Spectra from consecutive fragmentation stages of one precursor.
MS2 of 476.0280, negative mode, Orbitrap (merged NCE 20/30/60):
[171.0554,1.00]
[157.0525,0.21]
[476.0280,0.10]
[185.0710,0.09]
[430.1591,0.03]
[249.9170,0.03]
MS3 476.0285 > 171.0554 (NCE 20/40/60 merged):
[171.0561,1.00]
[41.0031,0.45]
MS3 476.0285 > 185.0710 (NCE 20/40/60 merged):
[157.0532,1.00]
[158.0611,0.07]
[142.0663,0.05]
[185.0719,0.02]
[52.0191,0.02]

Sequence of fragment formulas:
C20H19BrN3O4S- -(C10H12BrNO3S)-> C10H7N2O-
C20H19BrN3O4S- -(C9H10BrNO3S)-> C11H9N2O-
1. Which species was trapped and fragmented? [M-H]-
2. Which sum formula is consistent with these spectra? C20H20BrN3O4S
3. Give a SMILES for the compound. CCOc1ccc(Br)cc1S(=O)(=O)NCCn1nc(-c2ccccc2)ccc1=O
